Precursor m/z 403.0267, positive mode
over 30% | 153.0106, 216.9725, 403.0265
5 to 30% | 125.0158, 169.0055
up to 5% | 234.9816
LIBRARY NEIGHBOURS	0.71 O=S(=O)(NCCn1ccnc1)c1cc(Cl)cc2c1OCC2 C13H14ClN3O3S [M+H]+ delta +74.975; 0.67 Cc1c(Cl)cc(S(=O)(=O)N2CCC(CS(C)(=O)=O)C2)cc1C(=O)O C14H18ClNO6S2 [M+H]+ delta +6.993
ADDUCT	[M+H]+
CANDIDATE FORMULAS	C17H11ClN4O4S (+1.2 ppm), C23H11FO2S2 (+2.4 ppm), C12H12Cl2N8O2S (+3.3 ppm), C18H4ClFN8O (+3.4 ppm), C14H12ClF5N2O2S (-8.4 ppm); 266 CHNOPSFCl formulas within 10 ppm
FORMULA	C17H11ClN4O4S
FRAGMENTS	216.9725 C8H6ClO3S+; 153.0106 C8H6ClO+; 125.0158 C7H6Cl+
SMILES	N#Cc1cccc(-c2nnc(NS(=O)(=O)c3cc(Cl)cc4c3OCC4)o2)c1
INSTRUMENT	Bruker timsTOF Pro 2
COLLISION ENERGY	20 eV
CCS	196.2
